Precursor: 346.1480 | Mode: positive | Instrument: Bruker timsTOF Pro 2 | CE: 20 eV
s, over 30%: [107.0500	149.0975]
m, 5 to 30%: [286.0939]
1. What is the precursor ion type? [M+H]+
2. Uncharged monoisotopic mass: 345.1399
3. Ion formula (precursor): C19H24NO3S+
4. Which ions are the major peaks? 149.0975 C10H13O+, 107.0500 C7H7O+
5. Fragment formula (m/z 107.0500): C7H7O+
6. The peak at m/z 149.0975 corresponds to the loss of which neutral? C9H11NO2S
7. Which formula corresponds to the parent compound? C19H23NO3S
8. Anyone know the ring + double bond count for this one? 9
9. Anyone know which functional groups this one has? amide; benzene ring
10. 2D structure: Cc1ccc(NC(=O)CS(=O)Cc2ccccc2OC(C)C)cc1
